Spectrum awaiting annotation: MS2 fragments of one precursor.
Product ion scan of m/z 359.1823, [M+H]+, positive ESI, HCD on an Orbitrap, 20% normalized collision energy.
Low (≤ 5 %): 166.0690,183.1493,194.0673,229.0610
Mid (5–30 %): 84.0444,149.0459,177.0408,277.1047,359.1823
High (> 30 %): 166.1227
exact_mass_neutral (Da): 358.1753
Identify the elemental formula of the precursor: C17H23N6O3+
Top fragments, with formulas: 277.1047 C11H13N6O3+, 177.0408 C7H5N4O2+, 166.1227 C10H16NO+, 149.0459 C6H5N4O+, 84.0444 C4H6NO+
m/z 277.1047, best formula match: C11H13N6O3+
Lost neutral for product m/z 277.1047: C6H10
Molecular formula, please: C17H22N6O3
Degrees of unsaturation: 10
What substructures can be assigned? amide, lactam, pyrazole
Which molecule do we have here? N-(1-cyclohexyl-5-oxopyrrolidin-3-yl)-2-{4-oxo-4H,5H-pyrazolo[1,5-d][1,2,4]triazin-5-yl}acetamide
Propose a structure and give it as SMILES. O=C(Cn1ncn2nccc2c1=O)NC1CC(=O)N(C2CCCCC2)C1
